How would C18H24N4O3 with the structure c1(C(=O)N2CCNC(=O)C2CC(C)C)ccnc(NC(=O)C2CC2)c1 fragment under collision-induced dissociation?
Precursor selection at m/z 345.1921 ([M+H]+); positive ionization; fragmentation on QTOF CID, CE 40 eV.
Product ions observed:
(106.0291, 6)
(121.0400, 5)
(147.0560, 4)
(164.0824, 100)
(189.0662, 4)
(214.0981, 19)
(231.1607, 2)
(232.1087, 30)
(249.1720, 10)
(277.1659, 29)
(327.1816, 3)
CCS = 188.0
